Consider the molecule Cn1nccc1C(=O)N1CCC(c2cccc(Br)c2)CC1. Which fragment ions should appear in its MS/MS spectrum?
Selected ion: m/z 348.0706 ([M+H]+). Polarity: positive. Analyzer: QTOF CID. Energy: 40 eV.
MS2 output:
<peaks>
m/z=83.062, rel_int=41, label=C4H7N2+
m/z=109.040, rel_int=764, label=C5H5N2O+
m/z=116.063, rel_int=106, label=C9H8+
m/z=128.063, rel_int=71, label=C10H8+
m/z=129.070, rel_int=999, label=C10H9+
m/z=143.086, rel_int=243, label=C11H11+
m/z=144.094, rel_int=984, label=C11H12+
m/z=168.965, rel_int=995, label=C7H6Br+
m/z=180.964, rel_int=23, label=C8H6Br+
m/z=182.979, rel_int=39, label=C8H8Br+
m/z=224.007, rel_int=85, label=C10H11BrN+
m/z=238.022, rel_int=60, label=C11H13BrN+
m/z=266.017, rel_int=65, label=C12H13BrNO+
m/z=348.071, rel_int=809, label=C16H19BrN3O+
</peaks>
